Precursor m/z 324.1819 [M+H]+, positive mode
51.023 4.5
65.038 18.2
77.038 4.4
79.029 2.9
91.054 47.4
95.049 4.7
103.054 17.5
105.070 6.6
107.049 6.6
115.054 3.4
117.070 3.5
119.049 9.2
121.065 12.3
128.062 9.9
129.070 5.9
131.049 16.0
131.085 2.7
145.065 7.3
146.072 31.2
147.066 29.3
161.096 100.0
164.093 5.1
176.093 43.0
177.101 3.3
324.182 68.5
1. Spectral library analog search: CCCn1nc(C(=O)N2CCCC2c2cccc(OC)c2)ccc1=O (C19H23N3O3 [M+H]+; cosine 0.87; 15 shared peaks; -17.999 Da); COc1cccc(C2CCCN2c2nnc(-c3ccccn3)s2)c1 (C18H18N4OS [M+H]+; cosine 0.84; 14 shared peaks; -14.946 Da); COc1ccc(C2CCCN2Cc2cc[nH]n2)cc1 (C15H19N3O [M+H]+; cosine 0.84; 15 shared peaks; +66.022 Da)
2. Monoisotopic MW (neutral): 323.1746
3. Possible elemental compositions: C18H21N5O (0.0 ppm), C15H30FNOS2 (-2.0 ppm), C10H25N7O3S (+2.1 ppm), C15H22FN5O2 (-3.5 ppm), C17H25NO5 (+4.2 ppm); 11 CHNOPSFCl formulas within 5 ppm
4. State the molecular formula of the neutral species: C18H21N5O
5. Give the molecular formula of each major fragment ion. 176.093 C8H10N5+, 161.096 C11H13O+, 91.054 C7H7+
6. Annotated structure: C1CCN(c2nc(C)nc3c2cnn3C)C1c1cccc(OC)c1
7. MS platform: Orbitrap ID-X, MSn scans merged into one pseudo-MS2
8. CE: stepped or merged NCE 20/40/45/60
